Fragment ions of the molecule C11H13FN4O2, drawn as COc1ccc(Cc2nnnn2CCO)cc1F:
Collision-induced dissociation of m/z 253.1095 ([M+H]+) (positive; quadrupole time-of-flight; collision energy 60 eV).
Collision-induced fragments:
139.056 100
77.040 56
96.038 54
109.046 53
83.030 46
112.033 35
105.034 20
149.052 17
124.033 12
91.056 10
95.030 7
70.022 6
92.026 5
75.024 5
89.039 4
107.030 4
111.049 4
126.048 3
97.046 3
74.016 3
CCS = 158.7
